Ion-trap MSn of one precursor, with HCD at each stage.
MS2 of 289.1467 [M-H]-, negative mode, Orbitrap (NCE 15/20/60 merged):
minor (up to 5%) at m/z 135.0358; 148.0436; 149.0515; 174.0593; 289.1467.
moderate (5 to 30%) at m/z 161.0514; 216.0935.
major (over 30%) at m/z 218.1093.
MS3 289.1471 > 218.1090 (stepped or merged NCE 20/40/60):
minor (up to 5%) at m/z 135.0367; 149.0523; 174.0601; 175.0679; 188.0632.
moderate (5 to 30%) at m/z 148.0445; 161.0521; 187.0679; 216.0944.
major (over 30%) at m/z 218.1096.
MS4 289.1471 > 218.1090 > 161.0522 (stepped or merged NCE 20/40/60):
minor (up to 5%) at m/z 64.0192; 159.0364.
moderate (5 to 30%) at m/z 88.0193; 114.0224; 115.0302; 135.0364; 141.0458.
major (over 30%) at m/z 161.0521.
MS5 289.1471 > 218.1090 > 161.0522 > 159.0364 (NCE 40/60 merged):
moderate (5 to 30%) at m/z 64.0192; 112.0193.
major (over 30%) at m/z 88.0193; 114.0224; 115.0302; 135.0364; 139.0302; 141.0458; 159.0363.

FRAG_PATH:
C15H18FN4O- -(C3H5NO)-> C12H13FN3- -(C3H7N)-> C9H6FN2- -(H2)-> C9H4FN2-
Which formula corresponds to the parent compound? C15H19FN4O. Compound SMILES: CCNC(=O)N1CCC(c2nc3c(F)cccc3[nH]2)CC1.
